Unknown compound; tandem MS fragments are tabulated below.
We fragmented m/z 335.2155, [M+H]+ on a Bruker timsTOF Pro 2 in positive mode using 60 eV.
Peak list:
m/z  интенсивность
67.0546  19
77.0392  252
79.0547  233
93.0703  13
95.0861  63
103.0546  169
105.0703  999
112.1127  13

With [M+H]+ as the ion type, we get M = 335.2155 - 1.0073 = 334.2082.
Taking C19H30N2OS from the 21 candidates at 10 ppm (+1.0 ppm error, RDBE 6).
Annotated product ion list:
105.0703 C8H9+, loss of C11H22N2OS
103.0546 C8H7+, loss of C11H24N2OS
95.0861 C7H11+, loss of C12H20N2OS
79.0547 C6H7+, loss of C13H24N2OS
77.0392 C6H5+, loss of C13H26N2OS; phenyl
Annotated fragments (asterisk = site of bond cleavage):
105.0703 *Cc1cccc(C)c1
103.0546 *Cc1cccc(C)c1
95.0861 *CC1CCC(*)CC1
77.0392 *c1cccc(*)c1
Solution: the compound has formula C19H30N2OS and SMILES Cc1cccc(CSCC(=O)NC2CCC(CN(C)C)CC2)c1.
